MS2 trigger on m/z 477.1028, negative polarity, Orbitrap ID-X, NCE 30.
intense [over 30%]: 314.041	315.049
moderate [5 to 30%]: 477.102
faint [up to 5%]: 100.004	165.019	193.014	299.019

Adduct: [M-H]-
Formula: C22H22O12
Neutral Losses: C6H10O5 (an anhydrohexose) to 315.049
Np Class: Shikimates and Phenylpropanoids; Flavonoids; Flavonols
Name: Rhamnetin 3-O-
Smiles: COc1cc(O)c2c(=O)c(OC3OC(CO)C(O)C(O)C3O)c(-c3ccc(O)c(O)c3)oc2c1
Reported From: Oxytropis strobilacea, Oxytropis racemosa
